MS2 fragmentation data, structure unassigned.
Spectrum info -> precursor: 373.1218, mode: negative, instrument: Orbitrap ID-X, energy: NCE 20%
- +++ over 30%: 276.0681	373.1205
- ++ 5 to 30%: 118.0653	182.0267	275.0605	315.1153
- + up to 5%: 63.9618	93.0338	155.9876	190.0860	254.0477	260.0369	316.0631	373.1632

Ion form [M-H]-; neutral M computed as 373.1218 + 1.0073 = 374.1291.
Formula: C19H22N2O4S, -2.5 ppm, RDBE 10 (one of 57 candidates at 5 ppm).
Here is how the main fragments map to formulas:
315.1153 C17H19N2O2S-, loss of C2H2O2
275.0605 C14H13NO3S-, loss of C5H8NO
182.0267 C8H8NO2S-, loss of C11H13NO2
118.0653 C8H8N-, loss of C11H13NO4S
Rough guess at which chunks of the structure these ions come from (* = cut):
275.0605 *Oc1ccc(S(=O)(=O)NC(C)c2ccccc2)cc1
182.0267 *S(=O)(=O)NC(C)c1ccccc1
118.0653 *NC(C)c1ccccc1
It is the C19H22N2O4S compound drawn as CC(NS(=O)(=O)c1ccc(OCC(=O)NC2CC2)cc1)c1ccccc1.
